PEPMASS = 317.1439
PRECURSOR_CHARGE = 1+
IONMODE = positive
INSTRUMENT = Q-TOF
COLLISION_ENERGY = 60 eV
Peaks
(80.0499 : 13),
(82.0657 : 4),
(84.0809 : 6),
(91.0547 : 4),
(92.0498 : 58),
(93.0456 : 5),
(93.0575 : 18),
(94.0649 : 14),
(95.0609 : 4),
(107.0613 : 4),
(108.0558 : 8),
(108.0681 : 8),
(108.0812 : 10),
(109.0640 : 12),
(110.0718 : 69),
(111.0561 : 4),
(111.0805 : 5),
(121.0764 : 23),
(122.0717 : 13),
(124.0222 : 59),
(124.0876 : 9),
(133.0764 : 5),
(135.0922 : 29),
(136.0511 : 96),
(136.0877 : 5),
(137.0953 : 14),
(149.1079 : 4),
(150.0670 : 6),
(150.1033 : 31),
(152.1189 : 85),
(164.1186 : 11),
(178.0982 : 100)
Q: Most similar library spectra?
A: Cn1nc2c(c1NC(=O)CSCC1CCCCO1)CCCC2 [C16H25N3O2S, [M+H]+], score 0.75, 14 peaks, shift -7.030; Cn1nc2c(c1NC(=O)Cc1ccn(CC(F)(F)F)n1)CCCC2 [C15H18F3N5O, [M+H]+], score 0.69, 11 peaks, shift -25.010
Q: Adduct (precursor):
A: [M+H]+
Q: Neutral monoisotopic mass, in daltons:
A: 316.1358
Q: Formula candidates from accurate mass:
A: C16H20N4OS (+2.7 ppm), C15H25ClN2OS (-3.1 ppm), C15H22ClFN2O2 (+3.9 ppm); 42 CHNOPSFCl formulas within 10 ppm
Q: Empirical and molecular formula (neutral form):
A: C16H20N4OS
Q: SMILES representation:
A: Cn1nc2c(c1NC(=O)CSCc1cccnc1)CCCC2
